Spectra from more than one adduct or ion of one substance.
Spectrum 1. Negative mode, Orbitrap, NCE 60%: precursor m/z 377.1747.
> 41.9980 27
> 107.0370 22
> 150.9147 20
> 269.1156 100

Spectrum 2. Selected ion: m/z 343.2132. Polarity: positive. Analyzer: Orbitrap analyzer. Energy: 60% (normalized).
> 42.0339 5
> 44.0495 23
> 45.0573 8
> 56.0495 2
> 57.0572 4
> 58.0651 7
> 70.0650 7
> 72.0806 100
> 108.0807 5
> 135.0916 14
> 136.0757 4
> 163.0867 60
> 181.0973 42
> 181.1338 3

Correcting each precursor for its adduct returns 342.2053 from 377.1747 as [M+Cl]-, 342.2059 from 343.2132 as [M+H]+.
Formula: C19H26N4O2
Fragments: from the [M+H]+ precursor, 163.0867 C9H11N2O+; 135.0916 C8H11N2+; 72.0806 C4H10N+; 45.0573 C2H7N+; 44.0495 C2H6N+
Smiles: CN(C)CCOc1ccc(NC(=O)c2n[nH]c3c2CCCCC3)cc1
